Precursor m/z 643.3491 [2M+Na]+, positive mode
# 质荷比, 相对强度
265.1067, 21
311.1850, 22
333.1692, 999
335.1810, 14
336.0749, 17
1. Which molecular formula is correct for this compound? C18H22N4O
2. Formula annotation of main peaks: 333.1692 C18H22N4NaO+
3. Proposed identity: N-cyclopropyl-N-(1-cyclopropylethyl)-2-(3-phenyl-1H-1,2,4-triazol-1-yl)acetamide
4. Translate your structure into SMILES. CC(C1CC1)N(C(=O)Cn1cnc(-c2ccccc2)n1)C1CC1
5. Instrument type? Bruker timsTOF Pro 2
6. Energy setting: 60 eV
7. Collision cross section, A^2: 245.3
